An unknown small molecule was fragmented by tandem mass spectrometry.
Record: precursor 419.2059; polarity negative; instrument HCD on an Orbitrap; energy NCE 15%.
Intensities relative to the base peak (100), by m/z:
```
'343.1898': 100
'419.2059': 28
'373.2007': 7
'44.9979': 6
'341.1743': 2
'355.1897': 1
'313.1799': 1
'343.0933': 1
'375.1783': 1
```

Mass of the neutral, [M+HCOO]- basis: 419.2059 - 44.9982 = 374.2077 Da
5 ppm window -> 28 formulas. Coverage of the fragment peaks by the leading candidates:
C17H31ClN4O3 -2.1 ppm, 99%
C12H28F2N6O5 -3.3 ppm, 99%
C22H30O5 -4.3 ppm, 99%
Fragment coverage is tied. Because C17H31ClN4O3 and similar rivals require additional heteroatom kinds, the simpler C22H30O5 is chosen (-4.3 ppm; RDBE 8).
Main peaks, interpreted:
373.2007 C22H29O5-, loss of formic acid from the adduct (CH2O2)
343.1898 C21H27O4-, loss of C2H4O3
Cleavage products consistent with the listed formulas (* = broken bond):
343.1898 *C(=O)C1(O)CCC2C3CC(C)C4=CC(=O)C=CC4(C)C3C(O)CC21C
Hit: methylprednisolone, C22H30O5, CC1CC2C(C(O)CC3(C)C2CCC3(O)C(=O)CO)C2(C)C=CC(=O)C=C12
No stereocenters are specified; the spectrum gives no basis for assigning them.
